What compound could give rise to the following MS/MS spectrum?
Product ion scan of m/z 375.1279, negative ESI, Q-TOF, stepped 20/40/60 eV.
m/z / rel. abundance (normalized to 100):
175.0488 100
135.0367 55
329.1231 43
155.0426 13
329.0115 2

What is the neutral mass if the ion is [M+HCOO]-? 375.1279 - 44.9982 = 330.1297 Da.
Taking C14H17F3N4O2 from the 59 candidates at 10 ppm (-2.0 ppm error, RDBE 7).
Fragment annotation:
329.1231 C14H16F3N4O2-, loss of formic acid from the adduct (CH2O2)
175.0488 C7H6F3N2-, loss of C8H12N2O4
155.0426 C7H5F2N2-, loss of C8H13FN2O4
135.0367 C7H4FN2-, loss of C8H14F2N2O4
Fragment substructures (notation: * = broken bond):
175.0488 *Nc1cnc(C(F)(F)F)c(C)c1
With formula C14H17F3N4O2, the structure that explains the spectrum is FC(F)(F)c1ncc(NC(=O)NC2CC(CC(N)=O)C2)cc1C.
